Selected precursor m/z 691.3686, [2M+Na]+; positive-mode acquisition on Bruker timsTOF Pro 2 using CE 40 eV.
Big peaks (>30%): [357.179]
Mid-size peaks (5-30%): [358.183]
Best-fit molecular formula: C18H26N2O4. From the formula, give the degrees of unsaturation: 7.
